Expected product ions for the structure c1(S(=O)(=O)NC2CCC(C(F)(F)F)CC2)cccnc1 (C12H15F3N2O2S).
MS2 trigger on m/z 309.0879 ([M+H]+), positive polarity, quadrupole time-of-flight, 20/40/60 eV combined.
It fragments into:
79.0424 20
96.0453 8
144.0124 4 C5H6NO2S+
159.0235 56
166.0850 24 C7H11F3N+
309.0888 100 C12H16F3N2O2S+
Ion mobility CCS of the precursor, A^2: 169.8
